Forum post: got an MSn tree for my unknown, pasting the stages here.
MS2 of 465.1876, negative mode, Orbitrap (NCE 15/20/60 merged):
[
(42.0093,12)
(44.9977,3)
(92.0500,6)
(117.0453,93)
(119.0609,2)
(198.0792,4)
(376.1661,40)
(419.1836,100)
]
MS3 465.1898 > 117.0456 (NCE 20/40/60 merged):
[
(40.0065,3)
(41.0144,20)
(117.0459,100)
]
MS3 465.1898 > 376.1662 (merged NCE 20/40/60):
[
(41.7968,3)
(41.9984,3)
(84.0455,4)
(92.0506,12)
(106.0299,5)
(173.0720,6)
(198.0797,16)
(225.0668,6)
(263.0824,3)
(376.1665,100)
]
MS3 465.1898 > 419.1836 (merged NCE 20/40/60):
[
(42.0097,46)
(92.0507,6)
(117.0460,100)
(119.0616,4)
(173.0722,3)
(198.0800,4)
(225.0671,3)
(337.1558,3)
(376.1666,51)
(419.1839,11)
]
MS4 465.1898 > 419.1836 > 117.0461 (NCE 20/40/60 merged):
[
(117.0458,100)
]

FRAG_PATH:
C23H25N6O5- -(C16H20N4O5)-> C7H5N2-
C23H25N6O5- -(CH2O2)-> C22H23N6O3- -(C15H18N4O3)-> C7H5N2-
adduct: [M+HCOO]-
formula: C22H24N6O3
smiles: COc1ccc(C2C(C(=O)NCc3nnnn3-c3ccccc3)CCC(=O)N2C)cc1
